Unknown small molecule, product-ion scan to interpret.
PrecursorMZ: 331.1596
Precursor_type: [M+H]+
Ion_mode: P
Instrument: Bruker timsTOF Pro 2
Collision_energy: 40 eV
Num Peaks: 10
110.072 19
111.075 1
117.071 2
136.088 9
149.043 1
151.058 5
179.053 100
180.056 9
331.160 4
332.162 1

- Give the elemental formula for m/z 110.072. C5H8N3+
- The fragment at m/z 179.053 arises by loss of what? C7H12N4
- Formula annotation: C17H22N4OS
- Please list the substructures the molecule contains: amide, thiophene
- Which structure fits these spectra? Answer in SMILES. CC1CCc2c(C(=O)NC(C)c3nnc4n3CCC4)csc2C1
